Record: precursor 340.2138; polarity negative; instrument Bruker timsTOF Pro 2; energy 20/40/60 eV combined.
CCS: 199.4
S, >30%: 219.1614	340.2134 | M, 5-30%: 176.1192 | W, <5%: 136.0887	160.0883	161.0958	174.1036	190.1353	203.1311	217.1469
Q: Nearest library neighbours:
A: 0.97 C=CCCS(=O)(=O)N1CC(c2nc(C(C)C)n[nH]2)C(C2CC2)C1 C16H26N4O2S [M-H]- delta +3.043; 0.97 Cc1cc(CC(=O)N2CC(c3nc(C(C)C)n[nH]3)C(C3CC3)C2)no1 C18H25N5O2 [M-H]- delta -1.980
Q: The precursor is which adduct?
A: [M-H]-
Q: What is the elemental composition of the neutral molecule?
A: C19H27N5O
Q: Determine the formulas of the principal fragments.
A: 219.1614 C12H19N4-; 176.1192 C10H14N3-; 160.0883 C9H10N3-
Q: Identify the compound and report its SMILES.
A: Cc1cc(C)c(C(=O)N2CC(c3nc(C(C)C)n[nH]3)C(C3CC3)C2)[nH]1
